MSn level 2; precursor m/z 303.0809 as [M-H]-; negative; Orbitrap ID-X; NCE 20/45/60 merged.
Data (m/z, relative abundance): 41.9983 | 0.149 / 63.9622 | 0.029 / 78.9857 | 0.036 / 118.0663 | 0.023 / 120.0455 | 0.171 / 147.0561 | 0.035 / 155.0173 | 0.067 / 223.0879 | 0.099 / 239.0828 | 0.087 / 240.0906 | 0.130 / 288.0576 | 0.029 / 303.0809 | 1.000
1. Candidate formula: C15H16N2O3S
2. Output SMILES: CS(=O)(=O)c1ccc(NCc2ccc(C(N)=O)cc2)cc1
